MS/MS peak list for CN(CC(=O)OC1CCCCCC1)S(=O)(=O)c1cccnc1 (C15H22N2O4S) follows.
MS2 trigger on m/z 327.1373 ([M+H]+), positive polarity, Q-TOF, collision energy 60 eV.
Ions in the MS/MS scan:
68.0495 | 5%
78.0338 | 23%
79.0417 | 100%
95.0367 | 6%
96.0447 | 12%
107.0608 | 4%
144.0116 | 4%
160.0068 | 2%
CCS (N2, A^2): 182.8
